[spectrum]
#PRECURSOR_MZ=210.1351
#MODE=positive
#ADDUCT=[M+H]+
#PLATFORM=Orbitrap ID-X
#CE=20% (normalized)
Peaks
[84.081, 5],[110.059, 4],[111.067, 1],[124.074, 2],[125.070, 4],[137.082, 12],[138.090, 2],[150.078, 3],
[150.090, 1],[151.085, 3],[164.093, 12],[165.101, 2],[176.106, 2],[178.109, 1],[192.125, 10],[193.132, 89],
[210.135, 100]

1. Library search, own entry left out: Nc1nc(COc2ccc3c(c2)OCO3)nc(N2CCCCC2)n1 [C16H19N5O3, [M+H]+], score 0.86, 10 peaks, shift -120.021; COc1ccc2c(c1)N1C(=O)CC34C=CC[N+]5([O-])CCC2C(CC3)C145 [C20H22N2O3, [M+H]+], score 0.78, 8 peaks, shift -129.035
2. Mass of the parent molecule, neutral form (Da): 209.1277
3. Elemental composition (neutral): C9H15N5O
4. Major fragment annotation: 193.132 C9H15N5+, 164.093 C7H10N5+, 137.082 C6H9N4+
5. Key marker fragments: 84.081 = tetrahydropyridinium (piperidine type)
6. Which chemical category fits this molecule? Amines
7. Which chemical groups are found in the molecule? piperidine; pyrimidine
8. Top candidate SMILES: c1(=N)nc(N2CCCCC2)cc(N)n1O
9. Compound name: minoxidil
